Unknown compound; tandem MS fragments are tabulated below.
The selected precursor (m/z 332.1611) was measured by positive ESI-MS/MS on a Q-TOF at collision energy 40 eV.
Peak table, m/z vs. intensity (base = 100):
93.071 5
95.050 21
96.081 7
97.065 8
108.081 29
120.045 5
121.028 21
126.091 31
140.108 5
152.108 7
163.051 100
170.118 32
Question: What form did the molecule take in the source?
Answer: [M+H]+
Question: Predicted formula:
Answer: C17H21N3O4
Question: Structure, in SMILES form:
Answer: Oc1cccc(-c2nnc(CNC3CCOC34CCOCC4)o2)c1
